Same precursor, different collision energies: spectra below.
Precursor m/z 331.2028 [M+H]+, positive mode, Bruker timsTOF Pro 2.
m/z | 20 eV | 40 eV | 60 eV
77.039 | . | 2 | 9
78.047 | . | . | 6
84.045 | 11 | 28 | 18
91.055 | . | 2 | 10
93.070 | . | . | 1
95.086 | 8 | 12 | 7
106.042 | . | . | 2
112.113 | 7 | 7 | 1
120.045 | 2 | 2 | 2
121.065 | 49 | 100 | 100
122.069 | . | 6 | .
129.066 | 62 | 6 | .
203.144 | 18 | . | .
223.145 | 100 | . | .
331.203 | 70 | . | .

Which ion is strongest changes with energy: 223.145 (C12H19N2O2+) at the low end, 121.065 (C8H9O+) at the high end.
Fragments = 223.145 C12H19N2O2+, 203.144 C14H19O+, 129.066 C5H9N2O2+, 121.065 C8H9O+, 95.086 C7H11+, 84.045 C4H6NO+
Formula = C19H26N2O3
Name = (2R)-N-{[1-(4-methoxyphenyl)cyclohexyl]methyl}-5-oxopyrrolidine-2-carboxamide
Smiles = COc1ccc(C2(CNC(=O)C3CCC(=O)N3)CCCCC2)cc1
